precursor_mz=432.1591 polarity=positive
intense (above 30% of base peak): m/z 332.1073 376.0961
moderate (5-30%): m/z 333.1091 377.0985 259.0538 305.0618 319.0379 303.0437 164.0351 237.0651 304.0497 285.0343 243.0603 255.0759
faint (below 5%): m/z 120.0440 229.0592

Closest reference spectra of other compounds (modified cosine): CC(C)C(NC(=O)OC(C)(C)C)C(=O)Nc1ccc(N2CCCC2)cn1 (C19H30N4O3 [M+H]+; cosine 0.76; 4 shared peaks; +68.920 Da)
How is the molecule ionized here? [M+H]+
What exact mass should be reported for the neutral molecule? 431.1515
Candidate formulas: C21H25N3O5S (+0.8 ppm), C26H25NO3S (-8.6 ppm), C12H26ClF4N5O5 (-9.4 ppm); 177 CHNOPSFCl formulas within 10 ppm
What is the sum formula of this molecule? C21H25N3O5S
SMILES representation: CC(C)(C)OC(=O)Nc1ccc(C(=O)Nc2cccc(S(=O)(=O)NC3CC3)c2)cc1
Which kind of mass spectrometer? Bruker timsTOF Pro 2
Collision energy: 20 eV
CCS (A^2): 237.6
